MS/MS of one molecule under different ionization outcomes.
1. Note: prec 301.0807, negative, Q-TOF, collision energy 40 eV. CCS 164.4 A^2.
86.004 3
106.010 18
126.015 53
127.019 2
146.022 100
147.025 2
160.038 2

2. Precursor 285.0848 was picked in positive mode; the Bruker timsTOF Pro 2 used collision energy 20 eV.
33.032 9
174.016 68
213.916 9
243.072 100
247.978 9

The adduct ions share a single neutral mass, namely 302.0880 from 301.0807 as [M-H]-, 302.0881 from 285.0848 as [M+H-H2O]+.
- Which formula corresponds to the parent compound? C13H13F3N2O3
- What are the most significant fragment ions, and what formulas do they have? from the [M+H-H2O]+ precursor, 243.072 C11H10F3N2O+, 174.016 C7H3F3NO+, 33.032 CH5O+
- Can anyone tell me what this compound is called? 2-{1-[3-(trifluoromethyl)pyridine-2-carbonyl]pyrrolidin-2-yl}acetic acid
- Which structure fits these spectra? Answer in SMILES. O=C(O)CC1CCCN1C(=O)c1ncccc1C(F)(F)F
